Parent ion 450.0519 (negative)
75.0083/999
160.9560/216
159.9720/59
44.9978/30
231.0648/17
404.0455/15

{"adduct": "[M+HCOO]-", "neutral_mass": "405.0535", "formula": "C20H17Cl2NO4", "name": "2-(2,4-dichlorophenoxy)-N-{2-[4-(furan-2-yl)phenyl]-2-hydroxyethyl}acetamide", "smiles": "O=C(COc1ccc(Cl)cc1Cl)NCC(O)c1ccc(-c2ccco2)cc1", "instrument": "Orbitrap ID-X", "collision_energy": "NCE 20"}
